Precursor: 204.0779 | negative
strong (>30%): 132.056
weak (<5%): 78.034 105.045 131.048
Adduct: [M-H]-
Neutral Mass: 205.0851
Candidate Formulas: C10H11N3O2 (+0.2 ppm), C5H12ClN7 (+4.4 ppm)
Formula: C10H11N3O2
Smiles: Cc1cnc2nn(CCC(=O)O)cc2c1
Instrument: Orbitrap ID-X
Collision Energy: 60% (normalized)
